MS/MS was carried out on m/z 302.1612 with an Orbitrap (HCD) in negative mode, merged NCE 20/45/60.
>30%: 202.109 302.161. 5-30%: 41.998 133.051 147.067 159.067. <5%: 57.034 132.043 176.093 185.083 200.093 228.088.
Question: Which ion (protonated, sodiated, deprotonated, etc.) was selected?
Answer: [M-H]-
Question: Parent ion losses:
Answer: C5H8O2 (a Boc group, as isobutene + CO2) to 202.109
Question: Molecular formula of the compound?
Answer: C15H21N5O2
Question: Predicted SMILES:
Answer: O(C(=O)N1CCN(c2ncnc3cc[nH]c23)CC1)C(C)(C)C
